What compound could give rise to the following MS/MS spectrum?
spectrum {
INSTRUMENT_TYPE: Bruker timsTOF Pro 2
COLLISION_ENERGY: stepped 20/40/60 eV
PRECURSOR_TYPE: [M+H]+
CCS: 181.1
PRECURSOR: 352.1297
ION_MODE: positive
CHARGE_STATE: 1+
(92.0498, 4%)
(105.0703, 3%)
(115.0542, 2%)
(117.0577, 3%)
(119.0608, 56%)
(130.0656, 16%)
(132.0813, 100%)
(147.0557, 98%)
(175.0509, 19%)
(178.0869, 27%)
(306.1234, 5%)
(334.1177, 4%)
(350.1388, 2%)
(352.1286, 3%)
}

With [M+H]+ as the ion type, we get M = 352.1297 - 1.0073 = 351.1224.
Against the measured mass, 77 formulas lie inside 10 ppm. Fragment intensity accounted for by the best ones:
C19H17N3O4 +1.5 ppm, 98%
C14H18ClN7O2 +3.9 ppm, 99%
C13H18N7O3P +4.4 ppm, 99%
Equal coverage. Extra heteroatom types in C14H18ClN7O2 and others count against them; C19H17N3O4 stands (+1.5 ppm, RDBE 13).
Major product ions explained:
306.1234 C18H16N3O2+, loss of formic acid (or H2O + CO) (CH2O2)
178.0869 C10H12NO2+, loss of C9H6N2O2
175.0509 C9H7N2O2+, loss of C10H11NO2
147.0557 C8H7N2O+, loss of C11H11NO3
132.0813 C9H10N+, loss of C10H8N2O4
130.0656 C9H8N+, loss of C10H10N2O4
119.0608 C7H7N2+, loss of C12H11NO4
Note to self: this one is O=C(O)C1Cc2ccccc2CN1C(=O)Cn1c(=O)[nH]c2ccccc21, C19H17N3O4.
